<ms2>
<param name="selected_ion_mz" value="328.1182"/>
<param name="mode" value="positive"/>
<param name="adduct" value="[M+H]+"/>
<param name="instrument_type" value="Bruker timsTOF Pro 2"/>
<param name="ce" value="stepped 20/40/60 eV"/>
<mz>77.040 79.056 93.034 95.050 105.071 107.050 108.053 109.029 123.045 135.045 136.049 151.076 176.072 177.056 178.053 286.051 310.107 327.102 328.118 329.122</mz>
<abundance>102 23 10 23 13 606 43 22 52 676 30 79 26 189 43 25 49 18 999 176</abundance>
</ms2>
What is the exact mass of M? 327.1107
Formula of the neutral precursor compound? C18H17NO5
Compute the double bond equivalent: 11
Which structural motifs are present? carboxylic acid; amide; benzene ring
Identify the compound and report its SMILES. O=C(O)c1ccc(CNC(=O)c2ccc3c(c2)OCCCO3)cc1
